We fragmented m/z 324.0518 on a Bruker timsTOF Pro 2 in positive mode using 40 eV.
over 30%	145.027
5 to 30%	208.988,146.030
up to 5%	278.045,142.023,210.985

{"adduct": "[M+H]+", "formula": "C12H12F3NO4S", "fragments": "278.045 C11H11F3NO2S+, 208.988 C7H4F3O2S+, 145.027 C7H4F3+", "neutral_losses": "CH2O2 (formic acid (or H2O + CO)) to 278.045", "smiles": "O=C(O)C1CCCN1S(=O)(=O)c1ccccc1C(F)(F)F"}
